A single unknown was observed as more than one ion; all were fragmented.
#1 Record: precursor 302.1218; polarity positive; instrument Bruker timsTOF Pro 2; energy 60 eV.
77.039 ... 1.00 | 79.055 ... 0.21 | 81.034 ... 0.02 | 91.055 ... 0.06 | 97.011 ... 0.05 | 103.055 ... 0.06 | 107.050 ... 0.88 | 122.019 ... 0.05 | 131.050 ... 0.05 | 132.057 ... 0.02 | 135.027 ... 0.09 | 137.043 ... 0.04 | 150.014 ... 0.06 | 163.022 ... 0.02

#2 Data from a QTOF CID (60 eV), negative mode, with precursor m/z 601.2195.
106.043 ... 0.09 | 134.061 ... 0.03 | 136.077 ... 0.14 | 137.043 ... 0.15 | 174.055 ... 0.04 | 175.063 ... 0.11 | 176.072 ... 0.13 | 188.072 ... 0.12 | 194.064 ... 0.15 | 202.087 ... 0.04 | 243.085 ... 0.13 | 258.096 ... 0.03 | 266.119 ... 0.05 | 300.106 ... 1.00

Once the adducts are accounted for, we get 301.1145 from 302.1218 as [M+H]+; 301.1134 from 601.2195 as [2M-H]-.
1. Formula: C17H19NO2S
2. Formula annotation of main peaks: from the [2M-H]- precursor, 300.106 C17H18NO2S-, 194.064 C10H12NOS-, 176.072 C10H10NO2-, 137.043 C8H9S-, 136.077 C8H10NO-
3. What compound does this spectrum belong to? N-[(3-hydroxyphenyl)methyl]-N-methyl-2-(5-methylthiophen-2-yl)cyclopropane-1-carboxamide
4. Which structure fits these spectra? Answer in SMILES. Cc1ccc(C2CC2C(=O)N(C)Cc2cccc(O)c2)s1
